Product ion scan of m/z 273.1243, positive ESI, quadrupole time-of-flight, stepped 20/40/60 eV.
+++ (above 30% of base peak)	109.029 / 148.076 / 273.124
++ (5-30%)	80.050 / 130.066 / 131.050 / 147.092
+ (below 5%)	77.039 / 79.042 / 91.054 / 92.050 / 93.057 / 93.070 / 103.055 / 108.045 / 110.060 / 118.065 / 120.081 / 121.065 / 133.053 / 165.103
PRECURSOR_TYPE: [M+H]+. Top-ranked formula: C15H16N2O3. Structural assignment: Cc1occc1C(=O)NC1CCOC1c1cccnc1.
